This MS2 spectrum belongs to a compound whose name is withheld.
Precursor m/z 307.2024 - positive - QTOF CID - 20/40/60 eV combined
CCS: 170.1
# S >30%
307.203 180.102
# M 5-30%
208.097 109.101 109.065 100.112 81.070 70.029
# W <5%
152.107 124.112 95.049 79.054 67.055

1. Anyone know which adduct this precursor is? [M+H]+
2. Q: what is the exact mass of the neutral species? 306.1943
3. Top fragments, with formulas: 208.097 C11H14NO3+, 180.102 C10H14NO2+, 152.107 C9H14NO+, 124.112 C8H14N+, 109.065 C7H9O+, 100.112 C6H14N+, 81.070 C6H9+, 70.029 C3H4NO+
4. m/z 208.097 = C11H14NO3+
5. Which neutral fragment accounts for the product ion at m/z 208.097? C6H13N
6. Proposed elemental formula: C17H26N2O3
7. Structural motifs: amide; imide
8. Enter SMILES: C=C(C)CN(CC)C(=O)C(C)N1C(=O)C2CCCCC2C1=O
